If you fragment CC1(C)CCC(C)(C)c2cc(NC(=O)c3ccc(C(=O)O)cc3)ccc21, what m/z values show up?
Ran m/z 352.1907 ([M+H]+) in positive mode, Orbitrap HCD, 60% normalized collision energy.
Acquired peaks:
55.0542:4[C4H7+] 65.0386:4 69.0698:10[C5H9+] 95.0492:3[C6H7O+] 107.0493:6[C7H7O+] 121.0287:3[C7H5O2+] 121.0651:2 132.0446:3[C8H6NO+] 135.0808:4 139.0393:5 149.0236:100[C8H5O3+]
